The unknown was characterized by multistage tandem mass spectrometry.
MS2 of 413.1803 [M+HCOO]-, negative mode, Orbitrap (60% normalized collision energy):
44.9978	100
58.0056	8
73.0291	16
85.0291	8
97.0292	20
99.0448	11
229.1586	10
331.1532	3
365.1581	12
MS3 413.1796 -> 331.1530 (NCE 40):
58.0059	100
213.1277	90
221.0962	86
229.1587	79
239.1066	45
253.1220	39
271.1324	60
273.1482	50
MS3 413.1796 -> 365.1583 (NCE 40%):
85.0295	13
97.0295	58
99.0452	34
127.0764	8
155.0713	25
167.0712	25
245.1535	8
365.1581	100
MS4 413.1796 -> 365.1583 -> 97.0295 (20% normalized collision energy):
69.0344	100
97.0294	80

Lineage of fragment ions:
C20H29O9- -(CH6O4)-> C19H23O5-
C20H29O9- -(CH4O2)-> C19H25O7- -(C14H20O5)-> C5H5O2-
Q: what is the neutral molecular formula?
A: C19H28O7
Q: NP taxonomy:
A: Terpenoids; Triterpenoids; Quassinoids
Q: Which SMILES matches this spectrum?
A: C=C1CC(O)C(O)C2(C)C1C(O)C1OC(=O)C3C(C)C(O)C(O)C2C13C
Q: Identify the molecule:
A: Longilactone, delta-4(18)-Isomer, 2alpha-alcoho
Q: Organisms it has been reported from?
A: Eurycoma longifolia
